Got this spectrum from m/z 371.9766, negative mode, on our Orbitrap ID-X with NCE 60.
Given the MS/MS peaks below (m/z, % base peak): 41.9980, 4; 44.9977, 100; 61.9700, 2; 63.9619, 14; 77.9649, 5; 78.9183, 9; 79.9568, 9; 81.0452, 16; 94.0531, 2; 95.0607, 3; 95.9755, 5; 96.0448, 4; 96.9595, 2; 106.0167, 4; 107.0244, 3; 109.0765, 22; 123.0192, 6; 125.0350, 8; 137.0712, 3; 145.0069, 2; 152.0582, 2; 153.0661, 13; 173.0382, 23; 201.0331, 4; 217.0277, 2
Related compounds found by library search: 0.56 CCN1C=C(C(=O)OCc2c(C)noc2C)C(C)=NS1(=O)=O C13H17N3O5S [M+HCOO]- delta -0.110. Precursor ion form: [M+Cl]-. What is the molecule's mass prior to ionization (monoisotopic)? 337.0062. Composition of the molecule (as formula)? C13H12BrN3O3. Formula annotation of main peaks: 41.9980 CNO-. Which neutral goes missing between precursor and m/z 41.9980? C12H12BrClN2O2. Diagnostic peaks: 41.9980 = cyanate. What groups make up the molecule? amide; pyridine; furan; aryl bromide. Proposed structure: O=C(NCCNC(=O)c1ccc(Br)o1)c1cccnc1.
